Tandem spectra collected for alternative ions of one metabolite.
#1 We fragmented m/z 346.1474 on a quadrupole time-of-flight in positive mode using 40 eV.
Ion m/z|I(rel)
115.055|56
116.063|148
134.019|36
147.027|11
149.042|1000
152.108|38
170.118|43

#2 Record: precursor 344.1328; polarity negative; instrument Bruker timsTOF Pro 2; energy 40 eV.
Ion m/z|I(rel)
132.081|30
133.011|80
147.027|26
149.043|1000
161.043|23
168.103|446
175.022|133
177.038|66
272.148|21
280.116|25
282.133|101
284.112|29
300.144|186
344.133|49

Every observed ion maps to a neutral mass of 345.1401 from 346.1474 as [M+H]+, 345.1401 from 344.1328 as [M-H]-.
FORMULA: C19H23NO3S
FRAGMENTS: from the [M+H]+ precursor, 170.118 C9H16NO2+; 152.108 C9H14NO+; 149.042 C9H9S+; 116.063 C9H8+; 115.055 C9H7+
SMILES: O=C(O)C1CCN(C(=O)C2CCSc3ccccc32)C2CCCC12
